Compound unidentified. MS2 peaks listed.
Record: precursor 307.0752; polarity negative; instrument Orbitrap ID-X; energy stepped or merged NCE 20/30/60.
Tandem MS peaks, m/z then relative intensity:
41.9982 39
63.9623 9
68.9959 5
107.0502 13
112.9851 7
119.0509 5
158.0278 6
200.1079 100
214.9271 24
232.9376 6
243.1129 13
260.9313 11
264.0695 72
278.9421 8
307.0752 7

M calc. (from [M-H]-): 307.0752 + 1.0073 = 308.0825 Da
Accurate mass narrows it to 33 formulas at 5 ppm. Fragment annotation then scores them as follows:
C9H17ClN6O2S +0.8 ppm, 49%
C14H16N2O4S -2.0 ppm, 79%
C13H14FN4O2P -4.4 ppm, 74%
C13H14FN4O2P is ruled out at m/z 243.1129, a fragment that C14H16N2O4S explains as C14H15N2O2-.
C14H16N2O4S (-2.0 ppm, RDBE 8) gives the best fit to the product ions.
MS2 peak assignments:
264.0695 C13H14NO3S-, loss of isocyanic acid (CHNO)
243.1129 C14H15N2O2-, loss of sulfur dioxide (O2S)
200.1079 C13H14NO-, loss of CHNO3S
158.0278 C6H8NO2S-, loss of C8H7NO2
107.0502 C7H7O-, loss of C7H8N2O3S
63.9623 O2S-, loss of C14H15N2O2
41.9982 CNO-, loss of C13H15NO3S; cyanate
Annotation: c12ccccc1C1NC(=O)N(C)C3(CCCS(=O)(=O)C13)O2, C14H16N2O4S
